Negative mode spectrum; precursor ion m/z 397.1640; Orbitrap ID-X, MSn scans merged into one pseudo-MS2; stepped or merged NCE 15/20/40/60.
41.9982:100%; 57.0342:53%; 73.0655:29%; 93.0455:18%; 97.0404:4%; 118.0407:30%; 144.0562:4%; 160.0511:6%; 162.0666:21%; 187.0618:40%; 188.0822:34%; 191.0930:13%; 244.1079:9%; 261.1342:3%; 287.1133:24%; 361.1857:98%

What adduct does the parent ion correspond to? [M+Cl]-. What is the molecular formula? C18H26N4O4. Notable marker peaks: 41.9982 = cyanate. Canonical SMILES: CC(C)C(=O)Nc1ncccc1C(=O)NC1CN(C(=O)OC(C)(C)C)C1.
